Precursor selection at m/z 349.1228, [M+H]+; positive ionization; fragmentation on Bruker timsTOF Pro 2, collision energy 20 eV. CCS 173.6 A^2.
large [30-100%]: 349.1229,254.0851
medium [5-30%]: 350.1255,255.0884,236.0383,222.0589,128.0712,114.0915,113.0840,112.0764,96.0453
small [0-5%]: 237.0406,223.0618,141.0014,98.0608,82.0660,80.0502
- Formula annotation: C17H20N2O4S
- Translate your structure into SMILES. COC1CC(COc2cccnc2)N(S(=O)(=O)c2ccccc2)C1
